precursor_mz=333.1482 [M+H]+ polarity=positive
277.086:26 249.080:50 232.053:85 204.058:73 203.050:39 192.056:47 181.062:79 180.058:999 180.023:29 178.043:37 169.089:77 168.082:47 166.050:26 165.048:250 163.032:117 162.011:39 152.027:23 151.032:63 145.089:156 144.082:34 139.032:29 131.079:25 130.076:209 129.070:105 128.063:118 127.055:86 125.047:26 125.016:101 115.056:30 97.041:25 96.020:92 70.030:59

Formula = C17H21ClN4O
Fragments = 180.058 C10H11ClN+, 165.048 C10H10Cl+, 145.089 C10H11N+
Rdbe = 9
Smiles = CC(C)(C)n1cc(C(=O)N2CCC(c3ccc(Cl)cc3)C2)nn1
Instrument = Bruker timsTOF Pro 2
Collision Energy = 40 eV
Ccs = 185.7
